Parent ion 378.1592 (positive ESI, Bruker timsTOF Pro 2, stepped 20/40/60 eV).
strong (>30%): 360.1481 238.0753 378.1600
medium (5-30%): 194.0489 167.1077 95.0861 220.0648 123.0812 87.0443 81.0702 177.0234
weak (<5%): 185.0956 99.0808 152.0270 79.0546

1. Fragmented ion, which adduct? [M+H]+
2. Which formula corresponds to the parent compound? C19H24ClN3O3
3. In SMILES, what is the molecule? OC1(CC(=O)Nc2cc(-c3ccc(Cl)cc3)nn2CCO)CCCCC1
